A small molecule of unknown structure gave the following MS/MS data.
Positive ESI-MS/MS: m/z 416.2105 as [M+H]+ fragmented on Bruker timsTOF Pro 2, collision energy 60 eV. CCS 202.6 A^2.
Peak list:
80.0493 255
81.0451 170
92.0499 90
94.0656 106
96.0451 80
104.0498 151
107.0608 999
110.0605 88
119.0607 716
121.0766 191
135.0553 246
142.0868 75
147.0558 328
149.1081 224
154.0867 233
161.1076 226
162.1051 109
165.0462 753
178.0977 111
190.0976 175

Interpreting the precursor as [M+H]+ gives M = 416.2105 - 1.0073, i.e. 415.2032 Da.
The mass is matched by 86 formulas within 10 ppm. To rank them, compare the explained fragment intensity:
C18H27F2N5O4 +0.3 ppm, 100%
C16H30ClN9S -0.3 ppm, 100%
C23H30ClN3O2 +1.4 ppm, 100%
C21H26FN5O3 +3.0 ppm, 100%
Fragment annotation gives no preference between C21H26FN5O3 and C18H27F2N5O4; C21H26FN5O3 is the formula (+3.0 ppm, RDBE 11).
Peak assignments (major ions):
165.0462 C8H6FN2O+, loss of C13H21N3O2
161.1076 C10H13N2+, loss of C11H14FN3O3
154.0867 C8H12NO2+, loss of C13H15FN4O
147.0558 C8H7N2O+, loss of C13H20FN3O2
135.0553 C7H7N2O+, loss of C14H20FN3O2
121.0766 C7H9N2+, loss of C14H18FN3O3
119.0607 C7H7N2+, loss of C14H20FN3O3
107.0608 C6H7N2+, loss of C15H20FN3O3
80.0493 C5H6N+, loss of C16H21FN4O3
These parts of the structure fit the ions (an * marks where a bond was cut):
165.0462 *CNc1nc2cc(F)ccc2o1
154.0867 *CC1CC(=O)N(CCOC)C1*
147.0558 *CNc1nc2cc(*)ccc2o1
135.0553 *Nc1nc2cc(*)ccc2o1
Verdict: COCCN1C(=O)CC(CNc2nc3cc(F)ccc3o2)C1c1cnn(C(C)C)c1 (formula C21H26FN5O3).
